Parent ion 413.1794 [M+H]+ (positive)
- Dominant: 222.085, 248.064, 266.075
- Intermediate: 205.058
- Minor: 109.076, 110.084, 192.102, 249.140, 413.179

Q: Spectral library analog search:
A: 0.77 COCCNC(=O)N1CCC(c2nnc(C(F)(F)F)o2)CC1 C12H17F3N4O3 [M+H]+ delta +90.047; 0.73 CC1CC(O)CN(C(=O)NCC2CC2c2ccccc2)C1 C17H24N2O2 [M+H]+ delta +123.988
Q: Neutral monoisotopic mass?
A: 412.1722
Q: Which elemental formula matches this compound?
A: C19H23F3N4O3
Q: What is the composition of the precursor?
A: C19H24F3N4O3+
Q: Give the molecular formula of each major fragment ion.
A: 248.064 C9H9F3N3O2+; 222.085 C8H11F3N3O+; 205.058 C8H8F3N2O+; 192.102 C11H14NO2+; 109.076 C6H9N2+
Q: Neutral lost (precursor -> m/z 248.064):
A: C10H15NO
Q: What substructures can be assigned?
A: urea, benzene ring, piperidine, trifluoromethyl
Q: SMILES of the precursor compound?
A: CCCCOc1ccc(NC(=O)N2CCC(c3nnc(C(F)(F)F)o3)CC2)cc1
Q: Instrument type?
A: Orbitrap ID-X
Q: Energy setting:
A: NCE 30%
